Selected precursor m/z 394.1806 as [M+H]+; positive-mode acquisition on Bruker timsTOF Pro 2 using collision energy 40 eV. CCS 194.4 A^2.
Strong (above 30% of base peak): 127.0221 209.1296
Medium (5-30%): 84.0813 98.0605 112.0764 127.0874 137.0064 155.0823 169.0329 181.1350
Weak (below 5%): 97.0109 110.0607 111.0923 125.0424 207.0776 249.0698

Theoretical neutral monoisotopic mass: 393.1722. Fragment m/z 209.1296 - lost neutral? C8H11NO2S. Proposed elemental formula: C19H27N3O4S. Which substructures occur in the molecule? ester, amide, methoxy, urea, piperidine, pyrrolidine, thiophene. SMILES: COC(=O)CC(NC(=O)C1CCCN(C(=O)N2CCCC2)C1)c1cccs1.
